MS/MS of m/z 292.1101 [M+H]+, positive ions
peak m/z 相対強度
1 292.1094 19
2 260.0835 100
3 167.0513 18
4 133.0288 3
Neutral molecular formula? C14H14FN3O3
Which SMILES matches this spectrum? COC(=O)c1ccc(F)c(CNC(=O)c2ccnn2C)c1
MS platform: Bruker timsTOF Pro 2
Which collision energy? 20 eV
Collision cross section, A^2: 172.0
